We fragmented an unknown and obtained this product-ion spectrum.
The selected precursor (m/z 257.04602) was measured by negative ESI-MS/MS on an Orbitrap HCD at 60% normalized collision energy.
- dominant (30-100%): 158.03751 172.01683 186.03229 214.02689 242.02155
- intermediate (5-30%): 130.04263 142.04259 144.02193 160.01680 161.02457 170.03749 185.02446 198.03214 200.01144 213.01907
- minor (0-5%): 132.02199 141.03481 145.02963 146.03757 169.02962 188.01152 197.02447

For [M-H]- the neutral molecule weighs 257.04602 + 1.0073 = 258.0533.
15 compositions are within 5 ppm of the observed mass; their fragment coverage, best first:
C14H10O5 +1.8 ppm, 100%
C12H12F2O2S +2.7 ppm, 99%
C7H16ClN2O4P -1.3 ppm, 28%
C11H11FO6 -2.6 ppm, 27%
C9H13F3O3S -1.8 ppm, 21%
Parsimony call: C14H10O5 (+1.8 ppm, RDBE 10) beats C12H12F2O2S, which covers the fragments equally but needs more heteroatom kinds.
Candidate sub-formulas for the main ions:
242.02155 C13H6O5-, loss of a methyl radical (CH3)
214.02689 C12H6O4-, loss of C2H3O
213.01907 C12H5O4-, loss of C2H4O
198.03214 C12H6O3-, loss of C2H3O2
Cleavage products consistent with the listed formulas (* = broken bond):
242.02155 *Oc1cc(O)cc2oc3cc(O)ccc3c(=O)c12
Chemical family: 1-benzopyrans
Final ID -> COc1cc(O)cc2oc3cc(O)ccc3c(=O)c12 | C14H10O5
